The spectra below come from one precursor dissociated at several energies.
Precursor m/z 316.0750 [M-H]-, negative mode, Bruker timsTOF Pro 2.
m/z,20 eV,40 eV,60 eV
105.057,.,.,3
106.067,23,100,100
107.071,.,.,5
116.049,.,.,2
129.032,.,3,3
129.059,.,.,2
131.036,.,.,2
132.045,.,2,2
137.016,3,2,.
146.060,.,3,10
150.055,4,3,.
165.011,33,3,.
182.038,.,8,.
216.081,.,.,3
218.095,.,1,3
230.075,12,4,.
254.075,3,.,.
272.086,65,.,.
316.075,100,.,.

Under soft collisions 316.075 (C17H15ClNO3-) leads; under hard collisions 106.067 (C7H8N-) leads.
Q: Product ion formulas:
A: 272.086 C16H15ClNO-, 230.075 C14H13ClN-, 165.011 C9H6ClO-, 146.060 C9H8NO-, 106.067 C7H8N-
Q: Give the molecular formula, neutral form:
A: C17H16ClNO3
Q: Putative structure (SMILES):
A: Cc1ccc(C(=O)O)cc1NC(=O)CCc1cccc(Cl)c1
